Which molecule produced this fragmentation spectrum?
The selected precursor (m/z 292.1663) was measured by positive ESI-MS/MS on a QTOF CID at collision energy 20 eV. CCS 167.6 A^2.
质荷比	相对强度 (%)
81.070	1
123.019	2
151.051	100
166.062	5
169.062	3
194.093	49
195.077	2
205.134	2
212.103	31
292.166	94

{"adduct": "[M+H]+", "neutral_mass": "291.1583", "formula": "C15H21N3O3", "smiles": "O=C(c1cnn2c1OCCC2)N1CCOCC12CCCC2"}
